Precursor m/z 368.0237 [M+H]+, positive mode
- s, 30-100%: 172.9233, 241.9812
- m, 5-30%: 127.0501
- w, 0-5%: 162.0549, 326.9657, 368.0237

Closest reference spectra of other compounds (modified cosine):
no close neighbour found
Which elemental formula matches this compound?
C14H14BrN3O4
Assigned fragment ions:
241.9812 C9H9BrNO2+; 172.9233 C5H2BrO2+; 127.0501 C5H7N2O2+
List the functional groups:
amide; methoxy; pyrrolidine; furan; aryl bromide
Proposed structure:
C(=O)(c1ccc(Br)o1)N1CCC(Oc2nccnc2OC)C1
MS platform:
Orbitrap ID-X
Collision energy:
NCE 20%
